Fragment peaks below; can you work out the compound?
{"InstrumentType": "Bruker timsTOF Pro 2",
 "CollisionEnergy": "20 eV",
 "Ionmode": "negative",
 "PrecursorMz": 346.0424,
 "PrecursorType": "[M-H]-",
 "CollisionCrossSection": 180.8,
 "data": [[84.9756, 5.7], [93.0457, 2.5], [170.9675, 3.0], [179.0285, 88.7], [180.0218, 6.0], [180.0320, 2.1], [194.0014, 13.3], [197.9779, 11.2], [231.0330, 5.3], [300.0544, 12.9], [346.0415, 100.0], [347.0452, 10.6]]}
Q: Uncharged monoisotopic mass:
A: 347.0495
Q: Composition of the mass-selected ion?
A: C16H13ClN3O2S-
Q: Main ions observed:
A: 300.0544 C15H11ClN3O2-; 197.9779 C8H5ClNOS-; 194.0014 C9H5ClNO2-; 180.0218 C9H7ClNO-; 179.0285 C8H7N2OS-
Q: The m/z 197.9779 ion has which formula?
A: C8H5ClNOS-
Q: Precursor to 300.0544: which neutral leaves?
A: CH2S
Q: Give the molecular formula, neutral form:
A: C16H14ClN3O2S
Q: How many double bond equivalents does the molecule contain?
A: 11
Q: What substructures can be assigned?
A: amide; thioether; benzene ring; pyridine; aryl chloride
Q: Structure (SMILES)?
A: N1(C(=O)c2ccc(Cl)cc2)CSCC1C(=O)Nc1ccncc1
Q: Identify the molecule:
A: 3-(4-chlorobenzoyl)-N-(pyridin-4-yl)-1,3-thiazolidine-4-carboxamide
